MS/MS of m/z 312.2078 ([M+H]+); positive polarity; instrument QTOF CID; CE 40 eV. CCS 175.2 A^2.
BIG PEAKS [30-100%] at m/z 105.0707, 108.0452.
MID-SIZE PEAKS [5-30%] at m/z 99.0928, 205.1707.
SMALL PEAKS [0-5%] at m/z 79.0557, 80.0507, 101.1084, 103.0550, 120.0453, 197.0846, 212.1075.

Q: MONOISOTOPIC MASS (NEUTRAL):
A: 311.1998
Q: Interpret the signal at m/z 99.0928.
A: C5H11N2+
Q: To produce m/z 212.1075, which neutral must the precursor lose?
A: C5H12N2
Q: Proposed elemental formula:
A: C19H25N3O
Q: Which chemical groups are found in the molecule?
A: amide; tertiary amine; benzene ring
Q: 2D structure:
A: Cc1ccc(CN2CCCN(C(=O)c3c[nH]cc3C)CC2)cc1
Q: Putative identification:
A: 1-(4-methyl-1H-pyrrole-3-carbonyl)-4-[(4-methylphenyl)methyl]-1,4-diazepane
